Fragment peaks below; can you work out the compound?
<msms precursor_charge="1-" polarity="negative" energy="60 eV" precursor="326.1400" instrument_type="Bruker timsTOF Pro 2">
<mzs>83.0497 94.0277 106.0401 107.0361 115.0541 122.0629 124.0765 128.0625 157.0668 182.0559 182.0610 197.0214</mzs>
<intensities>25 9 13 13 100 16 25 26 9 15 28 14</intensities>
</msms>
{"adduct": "[M-H]-", "formula": "C19H21NO4", "smiles": "Cc1ccc(C(C)NC(=O)CC2(C(=O)O)Cc3ccccc3C2)o1"}
